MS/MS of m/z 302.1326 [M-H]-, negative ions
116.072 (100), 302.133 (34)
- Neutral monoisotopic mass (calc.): 303.1394
- From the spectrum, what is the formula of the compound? C13H19F2N3O3
- Can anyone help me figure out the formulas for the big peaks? 116.072 C5H10NO2-
- Translate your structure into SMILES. Cc1nn(C(F)F)c(C)c1CC(=O)NC(C(=O)O)C(C)C
- Instrument: Bruker timsTOF Pro 2
- Collision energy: 20 eV
- Collision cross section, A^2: 171.2
